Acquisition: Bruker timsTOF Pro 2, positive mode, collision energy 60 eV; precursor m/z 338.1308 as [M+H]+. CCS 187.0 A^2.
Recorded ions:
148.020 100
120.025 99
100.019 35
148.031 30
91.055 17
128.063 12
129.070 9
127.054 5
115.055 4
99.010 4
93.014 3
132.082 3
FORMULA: C19H16FN3O2
SMILES: O=C(NC1CCC(=O)NC1c1ccccc1)c1cc(C#N)ccc1F
NAME: rac-5-cyano-2-fluoro-N-[(2R,3S)-6-oxo-2-phenylpiperidin-3-yl]benzamide
